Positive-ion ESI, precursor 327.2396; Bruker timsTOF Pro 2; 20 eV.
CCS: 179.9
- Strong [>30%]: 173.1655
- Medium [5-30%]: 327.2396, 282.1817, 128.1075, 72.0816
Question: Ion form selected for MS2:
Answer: [M+H]+
Question: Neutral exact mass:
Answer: 326.2318
Question: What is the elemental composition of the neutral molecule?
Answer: C16H30N4O3
Question: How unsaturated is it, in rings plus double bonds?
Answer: 4
Question: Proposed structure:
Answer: CC1NC(=O)CCC1NC(=O)N(CCN(C)C)CC1CCCO1
